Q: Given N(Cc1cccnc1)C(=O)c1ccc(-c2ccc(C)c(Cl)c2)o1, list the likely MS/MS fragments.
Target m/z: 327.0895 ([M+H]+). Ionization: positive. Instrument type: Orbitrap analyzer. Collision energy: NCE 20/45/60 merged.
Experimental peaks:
[65.038, 47],
[92.049, 306],
[110.060, 44],
[156.068, 34],
[163.031, 480],
[219.021, 367],
[309.079, 91],
[327.089, 999]
